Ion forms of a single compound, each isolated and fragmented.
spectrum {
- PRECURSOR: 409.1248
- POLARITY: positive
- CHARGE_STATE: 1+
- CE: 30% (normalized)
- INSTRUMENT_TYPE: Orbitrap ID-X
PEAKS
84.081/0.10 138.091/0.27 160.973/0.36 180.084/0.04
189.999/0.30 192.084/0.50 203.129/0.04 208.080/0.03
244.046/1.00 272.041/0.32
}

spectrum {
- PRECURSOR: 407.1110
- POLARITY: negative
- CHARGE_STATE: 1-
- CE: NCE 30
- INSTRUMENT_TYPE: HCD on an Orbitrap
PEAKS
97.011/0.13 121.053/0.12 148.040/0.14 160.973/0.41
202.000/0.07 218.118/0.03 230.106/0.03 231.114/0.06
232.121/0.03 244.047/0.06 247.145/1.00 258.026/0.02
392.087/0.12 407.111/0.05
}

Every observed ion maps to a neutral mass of 408.1175 from 409.1248 as [M+H]+; 408.1183 from 407.1110 as [M-H]-.
formula: C19H24N2O4S2
fragments: from the [M-H]- precursor, 247.145 C14H19N2O2-; 160.973 C5H5O2S2-; 148.040 C8H6NO2-; 121.053 C7H7NO-; 97.011 C5H5S-
smiles: COc1ccc(NC(=O)C2CCCN(S(=O)(=O)c3ccc(C)s3)C2)cc1C
